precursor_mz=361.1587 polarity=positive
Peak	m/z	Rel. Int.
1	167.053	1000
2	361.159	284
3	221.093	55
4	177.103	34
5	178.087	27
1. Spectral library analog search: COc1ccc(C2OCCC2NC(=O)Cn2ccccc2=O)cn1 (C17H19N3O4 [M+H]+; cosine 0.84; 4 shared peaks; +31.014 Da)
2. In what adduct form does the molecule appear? [M+H]+
3. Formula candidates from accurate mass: C19H24N2O3S (+1.8 ppm), C16H23ClF2N4O (-3.9 ppm), C14H25ClN6OS (+4.2 ppm), C19H24F4S (-5.7 ppm), C12H29N2O6PS (+8.4 ppm); 86 CHNOPSFCl formulas within 10 ppm
4. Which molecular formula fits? C19H24N2O3S
5. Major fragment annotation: 221.093 C11H13N2O3+; 177.103 C10H13N2O+; 167.053 C9H11OS+
6. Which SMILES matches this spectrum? CC(C)(C)c1ccc(C(=O)NC2CCN(C(=O)c3ccoc3)CC2)s1
7. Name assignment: 5-tert-butyl-N-[1-(furan-3-carbonyl)piperidin-4-yl]thiophene-2-carboxamide
8. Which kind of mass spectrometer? Bruker timsTOF Pro 2
9. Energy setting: 20 eV
10. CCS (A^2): 190.0
